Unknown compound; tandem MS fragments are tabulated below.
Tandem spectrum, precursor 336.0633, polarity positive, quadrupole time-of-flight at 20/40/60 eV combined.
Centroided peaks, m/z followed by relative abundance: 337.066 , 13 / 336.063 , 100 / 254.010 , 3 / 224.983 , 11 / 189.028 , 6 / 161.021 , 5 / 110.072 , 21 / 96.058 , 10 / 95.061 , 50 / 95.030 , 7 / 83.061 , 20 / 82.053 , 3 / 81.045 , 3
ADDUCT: [M+H]+
FORMULA: C12H12F3N3O3S
SMILES: n1(C)nccc1CNS(=O)(=O)c1ccc(OC(F)(F)F)cc1
